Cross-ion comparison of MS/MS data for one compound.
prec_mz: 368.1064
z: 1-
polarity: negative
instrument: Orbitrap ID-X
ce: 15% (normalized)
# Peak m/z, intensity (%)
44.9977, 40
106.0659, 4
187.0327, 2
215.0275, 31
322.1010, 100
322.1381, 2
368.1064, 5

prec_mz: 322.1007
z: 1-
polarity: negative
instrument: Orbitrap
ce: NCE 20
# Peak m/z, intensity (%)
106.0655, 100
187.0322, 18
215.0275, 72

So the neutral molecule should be 323.1082 from 368.1064 as [M+HCOO]-; 323.1080 from 322.1007 as [M-H]-.
1. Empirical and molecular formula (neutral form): C18H17N3OS
2. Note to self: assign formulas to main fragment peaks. from the [M-H]- precursor, 215.0275 C11H7N2OS-, 187.0322 C10H7N2S-, 106.0655 C7H8N-
3. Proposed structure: Cc1cccc(NC(=O)NCc2cncc(-c3ccsc3)c2)c1
